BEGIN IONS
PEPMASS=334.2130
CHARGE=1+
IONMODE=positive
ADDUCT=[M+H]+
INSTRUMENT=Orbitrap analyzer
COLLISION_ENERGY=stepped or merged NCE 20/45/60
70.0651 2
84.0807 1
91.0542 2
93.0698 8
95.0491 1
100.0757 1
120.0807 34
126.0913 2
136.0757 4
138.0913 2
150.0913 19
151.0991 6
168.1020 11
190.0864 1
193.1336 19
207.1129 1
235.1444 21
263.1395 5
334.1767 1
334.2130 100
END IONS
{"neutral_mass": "333.2052", "precursor_ion": "C18H28N3O3+", "fragments": "235.1444 C13H19N2O2+; 193.1336 C11H17N2O+; 120.0807 C8H10N+", "formula": "C18H27N3O3", "rdbe": "7", "groups": "amide, methoxy, tertiary amine, pyridine, morpholine, pyrrolidine", "smiles": "COc1c(C)cnc(CN2CCOC(C(=O)N3CCCC3)C2)c1C"}
